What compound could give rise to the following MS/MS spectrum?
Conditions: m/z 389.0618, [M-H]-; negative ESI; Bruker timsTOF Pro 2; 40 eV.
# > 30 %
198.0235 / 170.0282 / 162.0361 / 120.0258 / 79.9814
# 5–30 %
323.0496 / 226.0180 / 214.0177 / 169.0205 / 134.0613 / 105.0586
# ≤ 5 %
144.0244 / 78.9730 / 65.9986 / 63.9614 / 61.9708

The [M-H]- assignment implies a neutral mass of 389.0618 + 1.0073 = 390.0691 Da.
Candidates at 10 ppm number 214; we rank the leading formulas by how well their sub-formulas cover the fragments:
C17H13F2N4O3P -0.7 ppm, 100%
C18H15FN2O5S +1.3 ppm, 100%
C15H16F2N2O6S -1.6 ppm, 100%
C9H15ClF3N8O2P -1.4 ppm, 96%
C11H23N2O7PS2 +1.7 ppm, 96%
Fragment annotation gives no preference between C18H15FN2O5S and C17H13F2N4O3P; C18H15FN2O5S is the formula (+1.3 ppm, RDBE 12).
How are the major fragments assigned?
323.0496 C17H11N2O3S-, loss of CH3FO2
226.0180 C9H8NO4S-, loss of C9H6FNO
214.0177 C8H8NO4S-, loss of C10H6FNO
198.0235 C8H8NO3S-, loss of C10H6FNO2
170.0282 C7H8NO2S-, loss of C11H6FNO3
162.0361 C9H5FNO-, loss of C9H9NO4S
79.9814 H2NO2S-, loss of C18H12FNO3
Substructure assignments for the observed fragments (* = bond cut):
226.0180 *COC(=O)c1cc(S(N)(=O)=O)ccc1C
214.0177 *OC(=O)c1cc(S(N)(=O)=O)ccc1C
198.0235 *C(=O)c1cc(S(N)(=O)=O)ccc1C
170.0282 *c1cc(S(N)(=O)=O)ccc1C
The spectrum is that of [5-(4-fluorophenyl)-1,3-oxazol-2-yl]methyl 2-methyl-5-sulfamoylbenzoate, C18H15FN2O5S, SMILES Cc1ccc(S(N)(=O)=O)cc1C(=O)OCc1ncc(-c2ccc(F)cc2)o1.
